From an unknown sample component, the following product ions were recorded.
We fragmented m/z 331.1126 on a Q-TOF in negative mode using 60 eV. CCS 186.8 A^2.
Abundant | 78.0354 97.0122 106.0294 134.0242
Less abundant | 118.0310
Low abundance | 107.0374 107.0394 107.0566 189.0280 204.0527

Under [M-H]-, neutral M equals 331.1126 + 1.0073 = 332.1199 Da.
Formula: C17H20N2O3S, +1.2 ppm, RDBE 9 (one of 72 candidates at 10 ppm).
The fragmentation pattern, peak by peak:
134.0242 C7H4NO2-, loss of C10H15NOS
118.0310 C7H4NO-, loss of C10H15NO2S
106.0294 C6H4NO-, loss of C11H15NO2S
97.0122 C5H5S-, loss of C12H14N2O3
78.0354 C5H4N-, loss of C12H15NO3S
Here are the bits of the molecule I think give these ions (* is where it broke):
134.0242 *Oc1ccc(NC(*)=O)cc1
118.0310 *C(=O)Nc1ccc(*)cc1
106.0294 *Nc1ccc(O*)cc1
97.0122 *c1ccc(C)s1
Note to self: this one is CCN(CC(=O)Nc1ccc(OC)cc1)C(=O)c1ccc(C)s1, C17H20N2O3S.
Alternative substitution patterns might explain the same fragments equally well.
